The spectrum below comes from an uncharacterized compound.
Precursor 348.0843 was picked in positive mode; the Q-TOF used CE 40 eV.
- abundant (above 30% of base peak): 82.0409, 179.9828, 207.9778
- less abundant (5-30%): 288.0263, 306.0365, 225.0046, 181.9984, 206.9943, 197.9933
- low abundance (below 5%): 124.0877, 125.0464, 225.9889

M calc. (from [M+H]+): 348.0843 - 1.0073 = 347.0770 Da
formula_candidates=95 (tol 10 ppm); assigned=C13H13ClF3N5O; error=+2.7 ppm; rdbe=8
Fragments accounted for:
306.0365 C10H8ClF3N5O+, loss of propene (C3H6)
288.0263 C10H6ClF3N5+, loss of C3H8O
225.0046 C7H5ClF3N2O+, loss of C6H9N3
207.9778 C7H2ClF3NO+, loss of C6H12N4
206.9943 C7H3ClF3N2+, loss of C6H11N3O
181.9984 C6H4ClF3N+, loss of C7H10N4O
179.9828 C6H2ClF3N+, loss of C7H12N4O
Bond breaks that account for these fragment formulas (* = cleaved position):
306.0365 *n1ncnc1CNC(=O)c1ncc(C(F)(F)F)cc1Cl
225.0046 *NC(=O)c1ncc(C(F)(F)F)cc1Cl
207.9778 *C(=O)c1ncc(C(F)(F)F)cc1Cl
181.9984 *c1ncc(C(F)(F)F)cc1Cl
With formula C13H13ClF3N5O, the structure that explains the spectrum is CC(C)n1ncnc1CNC(=O)c1ncc(C(F)(F)F)cc1Cl.
